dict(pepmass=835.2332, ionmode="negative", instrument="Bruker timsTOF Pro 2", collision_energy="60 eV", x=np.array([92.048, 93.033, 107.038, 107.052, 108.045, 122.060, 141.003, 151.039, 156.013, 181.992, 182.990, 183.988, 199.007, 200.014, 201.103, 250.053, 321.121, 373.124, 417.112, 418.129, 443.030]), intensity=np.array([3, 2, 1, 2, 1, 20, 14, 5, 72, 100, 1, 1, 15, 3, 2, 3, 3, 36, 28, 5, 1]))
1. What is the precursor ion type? [2M-H]-
2. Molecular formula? C20H22N2O6S
3. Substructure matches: ester, amide, phenol, methoxy, sulfonamide, benzene ring, piperidine
4. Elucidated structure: c1ccc(NC(=O)C2CCN(S(=O)(=O)c3ccccc3C(=O)OC)CC2)cc1O
